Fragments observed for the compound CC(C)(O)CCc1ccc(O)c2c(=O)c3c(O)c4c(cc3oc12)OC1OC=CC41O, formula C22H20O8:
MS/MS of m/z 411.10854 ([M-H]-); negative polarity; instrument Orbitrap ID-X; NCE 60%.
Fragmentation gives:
30-100%: 225.05495 [C14H9O3-] / 239.03403 [C14H7O4-] / 282.05206 [C16H10O5-] / 284.10391 [C17H16O4-] / 294.05191 [C17H10O5-] / 312.09866 [C18H16O5-] / 355.11667 [C20H19O6-] / 368.08826 [C20H16O7-]
